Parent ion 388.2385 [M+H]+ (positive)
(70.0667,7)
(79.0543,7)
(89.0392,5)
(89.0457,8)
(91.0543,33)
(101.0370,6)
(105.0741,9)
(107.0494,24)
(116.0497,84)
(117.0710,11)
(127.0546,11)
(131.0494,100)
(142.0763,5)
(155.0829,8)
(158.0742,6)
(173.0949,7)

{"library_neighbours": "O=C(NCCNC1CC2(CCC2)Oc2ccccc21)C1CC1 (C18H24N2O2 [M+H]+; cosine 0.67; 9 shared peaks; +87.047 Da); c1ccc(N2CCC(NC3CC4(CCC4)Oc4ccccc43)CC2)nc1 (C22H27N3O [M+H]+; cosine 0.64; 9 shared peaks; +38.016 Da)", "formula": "C25H29N3O", "precursor_ion": "C25H30N3O+", "fragments": "131.0494 C9H7O+; 116.0497 C8H6N+; 91.0543 C7H7+", "name": "3-{[4-({3,4-dihydrospiro[1-benzopyran-2,1'-cyclobutan]-4-yl}amino)piperidin-1-yl]methyl}benzonitrile", "smiles": "N#Cc1cccc(CN2CCC(NC3CC4(CCC4)Oc4ccccc43)CC2)c1", "instrument": "Bruker timsTOF Pro 2", "collision_energy": "60 eV", "ccs": "203.7"}
